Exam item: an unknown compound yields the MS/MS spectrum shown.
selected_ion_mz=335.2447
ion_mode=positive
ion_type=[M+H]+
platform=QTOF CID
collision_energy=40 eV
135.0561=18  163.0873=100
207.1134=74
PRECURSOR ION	C18H31N4O2+
FORMULA	C18H30N4O2
RDBE	6
GROUPS	amide; tertiary amine; piperidine; pyrazole
SMILES	CCn1nc2c(c1C(=O)N1CCC(N(C)C)CC1)CC(C)OC2C
